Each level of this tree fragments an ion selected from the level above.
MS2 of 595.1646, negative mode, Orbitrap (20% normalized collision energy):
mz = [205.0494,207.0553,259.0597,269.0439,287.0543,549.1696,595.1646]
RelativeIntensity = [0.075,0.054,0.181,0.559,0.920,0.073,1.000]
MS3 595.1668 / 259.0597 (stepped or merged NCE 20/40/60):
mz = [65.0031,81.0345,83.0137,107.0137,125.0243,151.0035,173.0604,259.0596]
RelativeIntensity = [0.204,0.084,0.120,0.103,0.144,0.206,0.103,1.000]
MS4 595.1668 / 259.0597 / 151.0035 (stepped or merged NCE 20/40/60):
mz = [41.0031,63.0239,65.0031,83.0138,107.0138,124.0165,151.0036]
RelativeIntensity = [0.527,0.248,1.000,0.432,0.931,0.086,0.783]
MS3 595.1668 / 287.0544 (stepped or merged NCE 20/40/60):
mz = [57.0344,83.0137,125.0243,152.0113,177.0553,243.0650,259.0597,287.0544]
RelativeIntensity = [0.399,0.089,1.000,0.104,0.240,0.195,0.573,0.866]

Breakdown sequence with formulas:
C27H31O15-, minus C13H20O10 gives C14H11O5-, minus C7H8O gives C7H3O4-
C27H31O15-, minus C12H20O9 gives C15H11O6-
Q: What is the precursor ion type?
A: [M-H]-
Q: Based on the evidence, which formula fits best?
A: C27H32O15
Q: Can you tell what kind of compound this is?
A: Flavonoids / Flavonoid glycosides
Q: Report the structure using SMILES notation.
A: CC1OC(OCC2OC(Oc3cc(O)cc4c3C(=O)C(O)(Cc3ccc(O)cc3)O4)C(O)C(O)C2O)C(O)C(O)C1O
